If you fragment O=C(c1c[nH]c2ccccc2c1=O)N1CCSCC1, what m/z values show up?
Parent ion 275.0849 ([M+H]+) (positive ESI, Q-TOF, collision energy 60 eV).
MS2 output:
172.0401 | 160 C10H6NO2+
144.0451 | 246 C9H6NO+
128.0501 | 127 C9H6N+
116.0501 | 1000 C8H6N+
104.0535 | 67 C4H10NS+
89.0393 | 608
77.0397 | 21 C6H5+
76.0227 | 40 C2H6NS+
Ion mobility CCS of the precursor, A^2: 160.7
